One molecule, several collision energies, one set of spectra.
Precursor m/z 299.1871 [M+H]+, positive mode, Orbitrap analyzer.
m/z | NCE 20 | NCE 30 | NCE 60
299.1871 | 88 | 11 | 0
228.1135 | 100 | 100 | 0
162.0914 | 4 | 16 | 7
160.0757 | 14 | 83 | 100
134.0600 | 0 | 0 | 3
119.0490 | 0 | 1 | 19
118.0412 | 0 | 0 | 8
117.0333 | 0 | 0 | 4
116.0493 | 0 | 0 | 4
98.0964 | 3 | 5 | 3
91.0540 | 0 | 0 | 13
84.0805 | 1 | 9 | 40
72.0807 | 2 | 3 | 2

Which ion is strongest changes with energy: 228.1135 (C13H14N3O+) at the low end, 160.0757 (C10H10NO+) at the high end.
What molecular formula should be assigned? C17H22N4O
SMILES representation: O=C(NCCN1CCCC1)c1cccc(Cn2ccnc2)c1
